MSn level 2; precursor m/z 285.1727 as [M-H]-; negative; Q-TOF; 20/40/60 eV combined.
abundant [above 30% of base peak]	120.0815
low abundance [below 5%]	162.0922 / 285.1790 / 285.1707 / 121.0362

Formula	C16H22N4O
Fragments	162.0922 C10H12NO-; 120.0815 C8H10N-
Groups	amide; benzene ring; pyrazole
Smiles	C(C(=O)Nc1cccc(C)c1C)C(C)Nc1cnn(C)c1
Name	N-(2,3-dimethylphenyl)-3-[(1-methyl-1H-pyrazol-4-yl)amino]butanamide
